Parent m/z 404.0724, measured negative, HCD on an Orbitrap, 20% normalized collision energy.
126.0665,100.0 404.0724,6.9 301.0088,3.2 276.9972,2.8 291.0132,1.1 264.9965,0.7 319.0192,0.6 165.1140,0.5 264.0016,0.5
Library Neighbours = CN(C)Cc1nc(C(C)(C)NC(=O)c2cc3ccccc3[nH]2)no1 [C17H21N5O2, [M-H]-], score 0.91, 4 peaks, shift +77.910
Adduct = [M-H]-
Neutral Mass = 405.0800
Formula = C17H20BrN5O2
Fragments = 301.0088 C13H10BrN4-
Smiles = CN(C)Cc1nc(C(C)(C)NC(=O)c2cc3ccc(Br)cc3[nH]2)no1
